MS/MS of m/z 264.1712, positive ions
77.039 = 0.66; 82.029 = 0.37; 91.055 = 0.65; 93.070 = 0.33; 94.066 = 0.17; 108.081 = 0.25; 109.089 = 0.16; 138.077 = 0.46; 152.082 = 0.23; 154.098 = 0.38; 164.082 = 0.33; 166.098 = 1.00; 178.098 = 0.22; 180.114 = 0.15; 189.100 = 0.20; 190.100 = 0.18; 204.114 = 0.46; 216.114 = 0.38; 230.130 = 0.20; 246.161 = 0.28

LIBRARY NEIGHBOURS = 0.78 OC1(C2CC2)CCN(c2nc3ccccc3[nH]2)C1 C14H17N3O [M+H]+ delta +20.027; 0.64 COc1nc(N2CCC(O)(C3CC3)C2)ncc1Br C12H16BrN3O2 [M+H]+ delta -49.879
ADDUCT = [M+H]+
CANDIDATE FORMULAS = C14H21N3O2 (+2.1 ppm), C11H22FN3O3 (-2.3 ppm), C13H26ClNO2 (-4.9 ppm), C9H22ClN7 (+5.3 ppm), C7H18FN9O (+7.9 ppm); 7 CHNOPSFCl formulas within 10 ppm
FORMULA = C14H21N3O2
GROUPS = alcohol; methoxy; pyrrolidine; pyrimidine
SMILES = C1N(c2nc(C)nc(OC)c2C)CCC1(O)C1CC1
INSTRUMENT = Bruker timsTOF Pro 2
COLLISION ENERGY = 40 eV
CCS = 163.4
